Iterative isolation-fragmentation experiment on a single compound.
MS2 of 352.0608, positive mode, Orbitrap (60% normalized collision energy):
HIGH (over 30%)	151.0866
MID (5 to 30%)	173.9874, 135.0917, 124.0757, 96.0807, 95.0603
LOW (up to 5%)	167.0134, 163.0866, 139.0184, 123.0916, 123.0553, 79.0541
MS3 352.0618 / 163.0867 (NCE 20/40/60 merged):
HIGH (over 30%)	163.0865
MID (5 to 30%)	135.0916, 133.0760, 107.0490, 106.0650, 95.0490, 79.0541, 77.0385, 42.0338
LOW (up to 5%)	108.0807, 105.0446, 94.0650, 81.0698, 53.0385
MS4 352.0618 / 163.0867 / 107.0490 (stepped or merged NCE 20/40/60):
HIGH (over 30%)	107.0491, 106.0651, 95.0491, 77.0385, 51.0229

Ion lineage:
C16H16Cl2N3O2+, minus C7H5Cl2NO gives C9H11N2O+, minus C2H4N2 gives C7H7O+
adduct	[M+H]+
formula	C16H15Cl2N3O2
smiles	c1(Cl)ccc(NC(=O)Cn2cnc3c(c2=O)CCCC3)cc1Cl
